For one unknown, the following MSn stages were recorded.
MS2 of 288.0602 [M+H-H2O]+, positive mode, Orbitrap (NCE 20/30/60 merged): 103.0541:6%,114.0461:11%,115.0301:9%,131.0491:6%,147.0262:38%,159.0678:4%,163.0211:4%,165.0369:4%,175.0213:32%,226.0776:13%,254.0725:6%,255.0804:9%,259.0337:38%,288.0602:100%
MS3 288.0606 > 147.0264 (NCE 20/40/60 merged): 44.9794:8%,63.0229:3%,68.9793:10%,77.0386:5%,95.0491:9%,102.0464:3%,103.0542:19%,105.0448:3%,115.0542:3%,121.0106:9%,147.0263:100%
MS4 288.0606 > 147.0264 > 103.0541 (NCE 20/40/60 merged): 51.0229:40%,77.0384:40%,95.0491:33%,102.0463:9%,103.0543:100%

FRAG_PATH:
C14H11FN3OS+ -(C5H4FN3O)-> C9H7S+ -(CS)-> C8H7+
1. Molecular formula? C14H12FN3O2S
2. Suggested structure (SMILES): OC(CNc1ncc(F)cn1)c1ccc(-c2ccco2)s1
3. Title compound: 2-[(5-fluoropyrimidin-2-yl)amino]-1-[5-(furan-2-yl)thiophen-2-yl]ethan-1-ol
